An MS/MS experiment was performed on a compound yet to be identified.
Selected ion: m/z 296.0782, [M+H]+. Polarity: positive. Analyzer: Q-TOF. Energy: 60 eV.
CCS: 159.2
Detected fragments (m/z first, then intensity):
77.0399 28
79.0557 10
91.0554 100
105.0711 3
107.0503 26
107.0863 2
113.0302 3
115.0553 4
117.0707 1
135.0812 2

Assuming [M+H]+, subtracting the adduct gives 296.0782 - 1.0073 = 295.0709 Da for the neutral.
Of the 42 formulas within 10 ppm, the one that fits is C14H17NO2S2 (+2.9 ppm, RDBE 7).
Fragment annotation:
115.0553 C9H7+, loss of C5H11NO2S2
107.0503 C7H7O+, loss of C7H11NOS2
91.0554 C7H7+, loss of C7H11NO2S2; benzyl/tropylium
79.0557 C6H7+, loss of C8H11NO2S2
77.0399 C6H5+, loss of C8H13NO2S2; phenyl
Fragment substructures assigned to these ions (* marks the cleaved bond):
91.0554 *Cc1ccccc1*
79.0557 *c1ccccc1*
77.0399 *c1ccccc1*
This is 4-{[(2-ethoxyphenyl)methanesulfinyl]methyl}-2-methyl-1,3-thiazole (C14H17NO2S2): CCOc1ccccc1CS(=O)Cc1csc(C)n1
